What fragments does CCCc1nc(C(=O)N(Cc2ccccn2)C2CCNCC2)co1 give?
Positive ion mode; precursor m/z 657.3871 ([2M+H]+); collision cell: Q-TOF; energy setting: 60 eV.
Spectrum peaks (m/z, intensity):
84.082/5 [C5H10N+]
109.076/3 [C6H9N2+]
121.076/6 [C7H9N2+]
138.055/30 [C7H8NO2+]
167.083/17 [C8H11N2O2+]
221.129/24 [C12H17N2O2+]
228.114/25 [C13H14N3O+]
246.125/100 [C13H16N3O2+]
311.186/25 [C18H23N4O+]
329.199/6 [C18H25N4O2+]
Ion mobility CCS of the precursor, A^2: 273.2
